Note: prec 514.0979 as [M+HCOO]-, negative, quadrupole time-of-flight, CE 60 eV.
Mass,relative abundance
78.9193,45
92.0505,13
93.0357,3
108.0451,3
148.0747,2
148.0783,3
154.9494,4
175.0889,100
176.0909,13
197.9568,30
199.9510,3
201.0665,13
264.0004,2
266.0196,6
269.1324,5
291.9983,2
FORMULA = C23H24BrN3O3
SMILES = O=C(NC1CC1)c1cccc(NC(=O)C2CCN(C(=O)c3ccc(Br)cc3)CC2)c1
